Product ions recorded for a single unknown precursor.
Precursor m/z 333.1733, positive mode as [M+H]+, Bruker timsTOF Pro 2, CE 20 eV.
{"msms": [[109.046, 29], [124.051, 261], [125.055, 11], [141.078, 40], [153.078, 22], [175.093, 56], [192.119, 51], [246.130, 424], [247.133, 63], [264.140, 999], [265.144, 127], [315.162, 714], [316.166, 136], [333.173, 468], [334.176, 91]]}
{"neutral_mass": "332.1649", "precursor_ion": "C17H22FN4O2+", "fragments": "315.162 C17H20FN4O+; 264.140 C15H19FNO2+; 246.130 C15H17FNO+", "neutral_losses": "H2O (water) to 315.162", "diagnostic_ions": "109.046 = fluorobenzyl", "formula": "C17H21FN4O2", "rdbe": "9", "groups": "amide; alcohol; benzene ring; piperidine; aryl fluoride", "smiles": "C1(O)(Cc2ccccc2F)CCN(C(=O)CCn2cncn2)CC1", "name": "1-{4-[(2-fluorophenyl)methyl]-4-hydroxypiperidin-1-yl}-3-(1H-1,2,4-triazol-1-yl)propan-1-one"}
